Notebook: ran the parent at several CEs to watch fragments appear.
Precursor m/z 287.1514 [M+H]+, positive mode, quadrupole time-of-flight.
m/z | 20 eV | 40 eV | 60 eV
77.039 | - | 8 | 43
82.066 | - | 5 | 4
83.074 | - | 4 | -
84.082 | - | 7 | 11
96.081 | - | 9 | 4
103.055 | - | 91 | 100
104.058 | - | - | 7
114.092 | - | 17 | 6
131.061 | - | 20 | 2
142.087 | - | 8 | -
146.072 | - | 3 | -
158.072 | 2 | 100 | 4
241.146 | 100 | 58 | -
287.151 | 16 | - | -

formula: C15H18N4O2
name: 2-methyl-1-[(1-phenyl-1H-1,2,4-triazol-3-yl)methyl]pyrrolidine-2-carboxylic acid
smiles: CC1(C(=O)O)CCCN1Cc1ncn(-c2ccccc2)n1
